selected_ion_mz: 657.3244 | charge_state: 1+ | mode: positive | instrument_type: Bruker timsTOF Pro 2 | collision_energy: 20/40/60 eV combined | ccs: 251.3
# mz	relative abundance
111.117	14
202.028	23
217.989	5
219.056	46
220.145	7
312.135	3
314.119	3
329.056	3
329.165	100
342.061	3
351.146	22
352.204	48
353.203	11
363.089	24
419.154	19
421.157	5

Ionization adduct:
[2M+H]+
Empirical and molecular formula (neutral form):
C14H24N4O3S
Which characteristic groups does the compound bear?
amide; sulfonamide; pyrazole
Q: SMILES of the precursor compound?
CN(C(=O)Cn1cc(S(N)(=O)=O)cn1)C(C)C1CCCCC1
